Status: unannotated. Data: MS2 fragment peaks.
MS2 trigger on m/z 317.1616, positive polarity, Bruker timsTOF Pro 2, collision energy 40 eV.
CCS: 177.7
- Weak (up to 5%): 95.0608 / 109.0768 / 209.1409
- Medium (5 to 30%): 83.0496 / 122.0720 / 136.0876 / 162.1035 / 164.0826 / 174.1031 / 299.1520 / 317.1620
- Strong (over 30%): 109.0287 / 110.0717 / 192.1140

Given [M+H]+, one obtains M = 317.1616 - 1.0073 = 316.1543 Da.
Considering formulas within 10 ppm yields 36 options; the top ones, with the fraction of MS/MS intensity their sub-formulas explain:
C16H20N4O3 +2.5 ppm, 100%
C14H25N2O4P -2.8 ppm, 100%
C10H21N8O2P +5.7 ppm, 100%
Result: C16H20N4O3 (+2.5 ppm, RDBE 9). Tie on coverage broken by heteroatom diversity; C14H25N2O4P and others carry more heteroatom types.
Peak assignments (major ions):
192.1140 C10H14N3O+, loss of C6H7NO2
164.0826 C8H10N3O+, loss of C8H11NO2
122.0720 C6H8N3+, loss of C10H13NO3
110.0717 C5H8N3+, loss of C11H13NO3
109.0287 C6H5O2+, loss of C10H16N4O
Portions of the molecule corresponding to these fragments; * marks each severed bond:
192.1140 *C1CCOCC1Nc1ccnc(C)n1
164.0826 *COCC(*)Nc1ccnc(C)n1
122.0720 *C(*)Nc1ccnc(C)n1
110.0717 *Nc1ccnc(C)n1
This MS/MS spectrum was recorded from Cc1nccc(NC2COCCC2NC(=O)c2ccoc2C)n1, which has the formula C16H20N4O3.
